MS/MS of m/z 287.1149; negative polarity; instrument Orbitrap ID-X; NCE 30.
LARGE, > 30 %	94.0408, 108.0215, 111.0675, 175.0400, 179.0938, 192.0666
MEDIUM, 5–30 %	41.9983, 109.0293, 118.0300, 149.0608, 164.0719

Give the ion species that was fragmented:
[M-H]-
Which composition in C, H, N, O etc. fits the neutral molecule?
C14H16N4O3
Molecular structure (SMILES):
CC(NC(=O)C1Oc2ccccc2OC1C)c1ncn[nH]1
